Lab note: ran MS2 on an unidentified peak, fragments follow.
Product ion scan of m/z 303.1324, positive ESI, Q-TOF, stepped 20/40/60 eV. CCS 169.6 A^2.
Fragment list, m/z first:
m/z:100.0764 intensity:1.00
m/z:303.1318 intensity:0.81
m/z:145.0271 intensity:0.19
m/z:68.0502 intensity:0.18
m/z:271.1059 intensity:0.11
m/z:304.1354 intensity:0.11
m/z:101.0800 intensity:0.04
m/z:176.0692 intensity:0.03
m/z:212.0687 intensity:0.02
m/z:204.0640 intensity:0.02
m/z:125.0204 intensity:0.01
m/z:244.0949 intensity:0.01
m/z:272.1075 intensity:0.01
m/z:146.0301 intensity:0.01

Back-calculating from [M+H]+, 303.1324 - 1.0073 yields a neutral mass of 302.1251 Da.
Mass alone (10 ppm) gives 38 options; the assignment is C14H17F3N2O2, error +3.0 ppm, RDBE 6.
Breaking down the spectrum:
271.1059 C13H14F3N2O+, loss of methanol (CH4O)
145.0271 C7H4F3+, loss of C7H14N2O2
100.0764 C5H10NO+, loss of C9H8F3NO
68.0502 C4H6N+, loss of C10H12F3NO2
Pretty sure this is COC1CNC(C(=O)N(C)Cc2cc(F)c(F)c(F)c2)C1 - formula checks out as C14H17F3N2O2.
This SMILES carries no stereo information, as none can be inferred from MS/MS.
